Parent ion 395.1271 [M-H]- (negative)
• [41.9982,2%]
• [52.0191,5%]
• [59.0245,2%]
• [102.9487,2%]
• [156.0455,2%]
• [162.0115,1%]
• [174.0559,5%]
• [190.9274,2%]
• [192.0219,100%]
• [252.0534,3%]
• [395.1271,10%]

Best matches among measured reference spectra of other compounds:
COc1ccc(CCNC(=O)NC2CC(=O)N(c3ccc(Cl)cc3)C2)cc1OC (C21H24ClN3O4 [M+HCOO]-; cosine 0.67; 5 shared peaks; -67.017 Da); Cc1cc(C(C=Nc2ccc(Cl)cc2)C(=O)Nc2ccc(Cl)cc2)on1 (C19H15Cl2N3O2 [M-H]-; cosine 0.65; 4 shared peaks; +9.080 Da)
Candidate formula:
C21H21ClN4O2
What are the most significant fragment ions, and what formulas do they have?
252.0534 C11H11ClN3O2-; 192.0219 C10H7ClNO-; 52.0191 C3H2N-
Functional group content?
lactam, urea, benzene ring, indole, aryl chloride
Proposed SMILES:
Cc1cc2cc(CNC(=O)NC3CC(=O)N(c4ccc(Cl)cc4)C3)ccc2[nH]1
MS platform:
Orbitrap ID-X, MSn scans merged into one pseudo-MS2
Collision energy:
NCE 20/30/40/60 merged
